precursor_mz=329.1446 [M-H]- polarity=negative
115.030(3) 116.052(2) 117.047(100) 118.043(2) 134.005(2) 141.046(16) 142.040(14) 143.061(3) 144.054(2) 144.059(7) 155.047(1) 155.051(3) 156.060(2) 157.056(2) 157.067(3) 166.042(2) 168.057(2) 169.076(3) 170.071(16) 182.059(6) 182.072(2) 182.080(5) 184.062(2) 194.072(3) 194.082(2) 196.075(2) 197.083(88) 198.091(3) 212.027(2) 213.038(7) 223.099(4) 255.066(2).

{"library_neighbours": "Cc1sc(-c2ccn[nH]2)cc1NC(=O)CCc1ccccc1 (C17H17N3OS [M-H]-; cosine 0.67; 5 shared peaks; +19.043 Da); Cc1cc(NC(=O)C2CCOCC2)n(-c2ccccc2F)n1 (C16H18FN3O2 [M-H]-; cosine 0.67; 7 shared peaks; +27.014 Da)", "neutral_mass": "330.1514", "candidate_formulas": "C17H28ClO2P (+1.0 ppm), C17H22N4OS (+1.3 ppm), C10H19FN10S (+6.0 ppm); 46 CHNOPSFCl formulas within 10 ppm", "formula": "C17H22N4OS", "fragments": "223.099 C13H11N4-, 197.083 C11H9N4-, 194.072 C12H8N3-, 170.071 C10H8N3-", "rdbe": "9", "name": "2-methyl-N-[2-(2-methylpropane-2-sulfinyl)ethyl]pyrazolo[1,5-a]quinazolin-5-amine", "smiles": "Cc1cc2nc(NCCS(=O)C(C)(C)C)c3ccccc3n2n1", "instrument": "Bruker timsTOF Pro 2", "collision_energy": "60 eV", "ccs": "182.9"}
